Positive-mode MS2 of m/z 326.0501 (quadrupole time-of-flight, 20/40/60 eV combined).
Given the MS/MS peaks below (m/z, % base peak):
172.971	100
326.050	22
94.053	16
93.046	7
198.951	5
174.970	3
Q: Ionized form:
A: [M+H]+
Q: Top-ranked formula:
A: C13H16BrN3O2
Q: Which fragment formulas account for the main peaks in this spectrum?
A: 172.971 C5H6BrN2+, 94.053 C5H6N2+, 93.046 C5H5N2+
Q: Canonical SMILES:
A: C12(NC(=O)Nc3ccncc3Br)CC1COC2(C)C
